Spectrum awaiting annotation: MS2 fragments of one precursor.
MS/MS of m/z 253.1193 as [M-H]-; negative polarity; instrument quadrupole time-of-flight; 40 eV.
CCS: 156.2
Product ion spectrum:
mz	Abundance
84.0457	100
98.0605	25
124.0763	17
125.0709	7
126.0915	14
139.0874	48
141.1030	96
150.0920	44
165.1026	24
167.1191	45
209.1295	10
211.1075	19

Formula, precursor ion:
C12H17N2O4-
Note: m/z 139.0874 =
C7H11N2O-
What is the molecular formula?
C12H18N2O4
SMILES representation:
CC(=O)NC1CCCN(C(=O)C2CC2C(=O)O)C1
